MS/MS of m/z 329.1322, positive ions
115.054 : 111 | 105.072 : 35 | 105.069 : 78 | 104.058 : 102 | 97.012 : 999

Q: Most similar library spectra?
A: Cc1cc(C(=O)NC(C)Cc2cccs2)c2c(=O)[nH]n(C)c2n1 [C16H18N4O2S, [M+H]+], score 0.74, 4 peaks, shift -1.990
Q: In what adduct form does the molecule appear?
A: [M+H]+
Q: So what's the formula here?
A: C18H20N2O2S
Q: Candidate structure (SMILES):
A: C(CN(Cc1cccs1)C(=O)C1CCC(=O)N1)c1ccccc1
Q: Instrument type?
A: Bruker timsTOF Pro 2
Q: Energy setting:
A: 60 eV
Q: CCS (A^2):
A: 174.3
